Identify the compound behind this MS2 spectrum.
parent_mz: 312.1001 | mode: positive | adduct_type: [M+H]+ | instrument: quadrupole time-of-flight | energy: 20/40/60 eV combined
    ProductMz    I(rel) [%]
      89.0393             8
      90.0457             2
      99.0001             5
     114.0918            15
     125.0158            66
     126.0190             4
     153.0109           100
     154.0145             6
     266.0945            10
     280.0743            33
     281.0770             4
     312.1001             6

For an [M+H]+ ion, the uncharged species has mass 312.1001 - 1.0073 = 311.0928 Da.
Formula: C15H18ClNO4, +1.2 ppm, RDBE 7 (one of 51 candidates at 10 ppm).
Peak-by-peak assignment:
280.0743 C14H15ClNO3+, loss of methanol (CH4O)
266.0945 C14H17ClNO2+, loss of formic acid (or H2O + CO) (CH2O2)
153.0109 C8H6ClO+, loss of C7H13NO3
125.0158 C7H6Cl+, loss of C8H13NO4; chlorobenzyl
114.0918 C6H12NO+, loss of C9H7ClO3
89.0393 C7H5+, loss of C8H14ClNO4
Each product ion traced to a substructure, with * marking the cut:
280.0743 *CC1(C(=O)O)CCCN1C(=O)c1cc(Cl)ccc1C
266.0945 *C1(COC)CCCN1C(=O)c1cc(Cl)ccc1C
153.0109 *C(=O)c1cc(Cl)ccc1C
125.0158 *c1cc(Cl)ccc1C
Answer: C15H18ClNO4, COCC1(C(=O)O)CCCN1C(=O)c1cc(Cl)ccc1C
